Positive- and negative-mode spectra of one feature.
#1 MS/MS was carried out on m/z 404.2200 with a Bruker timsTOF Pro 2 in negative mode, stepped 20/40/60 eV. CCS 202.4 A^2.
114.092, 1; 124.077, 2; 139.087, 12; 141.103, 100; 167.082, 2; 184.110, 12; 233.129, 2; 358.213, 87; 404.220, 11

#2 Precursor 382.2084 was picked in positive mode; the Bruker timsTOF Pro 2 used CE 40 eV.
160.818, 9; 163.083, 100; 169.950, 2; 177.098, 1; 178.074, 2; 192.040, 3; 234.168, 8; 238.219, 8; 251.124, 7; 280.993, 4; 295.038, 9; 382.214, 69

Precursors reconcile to 359.2218 from 404.2200 as [M+HCOO]-, 359.2192 from 382.2084 as [M+Na]+.
Question: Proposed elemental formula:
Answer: C20H29N3O3
Question: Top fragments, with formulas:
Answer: from the [M+HCOO]- precursor, 358.213 C20H28N3O3-, 184.110 C8H14N3O2-, 141.103 C7H13N2O-, 139.087 C7H11N2O-
Question: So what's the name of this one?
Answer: 2-({[(6-methoxy-1,2,3,4-tetrahydronaphthalen-1-yl)methyl]carbamoyl}amino)-N-methylcyclopentane-1-carboxamide
Question: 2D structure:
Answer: CNC(=O)C1CCCC1NC(=O)NCC1CCCc2cc(OC)ccc21
